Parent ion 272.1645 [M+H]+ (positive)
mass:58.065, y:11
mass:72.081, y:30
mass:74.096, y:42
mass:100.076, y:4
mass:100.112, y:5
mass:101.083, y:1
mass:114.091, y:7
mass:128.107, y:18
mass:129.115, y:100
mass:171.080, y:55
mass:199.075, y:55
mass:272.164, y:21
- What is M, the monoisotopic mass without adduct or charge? 271.1572
- Formulas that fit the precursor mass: C17H21NO2 (0.0 ppm), C7H19F2N7O2 (+1.5 ppm), C12H24F3NS (-3.4 ppm), C12H21F4NO (+4.8 ppm); 9 CHNOPSFCl formulas within 5 ppm
- Molecular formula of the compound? C17H21NO2
- Detected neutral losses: C4H11N (diethylamine) to 199.075
- Class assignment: Benzenoids > Naphthalenes
- Tentative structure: CCN(CC)C(=O)C(C)Oc1cccc2ccccc12
- What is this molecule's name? Napropamide
- Instrument: Orbitrap ID-X
- Which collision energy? 20% (normalized)
